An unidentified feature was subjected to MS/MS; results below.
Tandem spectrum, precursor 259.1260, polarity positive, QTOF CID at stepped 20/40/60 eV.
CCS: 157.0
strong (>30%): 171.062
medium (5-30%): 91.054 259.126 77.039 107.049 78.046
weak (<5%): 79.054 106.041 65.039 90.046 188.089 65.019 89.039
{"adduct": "[M+H]+", "formula": "C12H16F2N2O2", "name": "1-{[3-(2,2-difluoroethoxy)phenyl]methyl}-3-ethylurea", "smiles": "C(=O)(NCC)NCc1cccc(OCC(F)F)c1"}
